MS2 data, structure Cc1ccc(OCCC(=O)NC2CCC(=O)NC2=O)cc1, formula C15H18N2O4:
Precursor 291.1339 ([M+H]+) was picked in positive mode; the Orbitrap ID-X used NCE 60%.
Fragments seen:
55.018	11 [C3H3O+]
56.049	6 [C3H6N+]
84.044	56 [C4H6NO+]
91.054	100 [C7H7+]
93.069	72 [C7H9+]
95.049	15 [C6H7O+]
109.064	59 [C7H9O+]
119.060	31
121.064	84 [C8H9O+]
